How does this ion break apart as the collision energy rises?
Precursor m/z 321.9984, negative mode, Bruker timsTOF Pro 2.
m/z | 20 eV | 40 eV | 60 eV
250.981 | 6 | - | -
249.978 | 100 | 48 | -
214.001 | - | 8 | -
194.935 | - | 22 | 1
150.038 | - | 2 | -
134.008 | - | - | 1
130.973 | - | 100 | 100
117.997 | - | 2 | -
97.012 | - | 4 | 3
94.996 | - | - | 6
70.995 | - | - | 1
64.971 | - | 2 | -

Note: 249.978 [C8H9ClNO2S2-] is the top peak at low CE, replaced by 130.973 [C5H4ClS-] once the energy is high.
adduct	[M-H]-
fragments	249.978 C8H9ClNO2S2-; 194.935 C5H4ClO2S2-; 130.973 C5H4ClS-
formula	C11H14ClNO4S2
smiles	Cc1cc(S(=O)(=O)N(CCC(=O)O)C2CC2)sc1Cl
